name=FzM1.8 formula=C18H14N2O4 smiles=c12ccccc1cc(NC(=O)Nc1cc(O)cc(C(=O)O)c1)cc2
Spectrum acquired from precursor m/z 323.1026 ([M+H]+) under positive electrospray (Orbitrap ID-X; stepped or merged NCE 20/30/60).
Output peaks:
Intense | 144.0809	154.0500
Moderate | 110.0600	117.0698	143.0731	145.0649	162.0188	323.1034
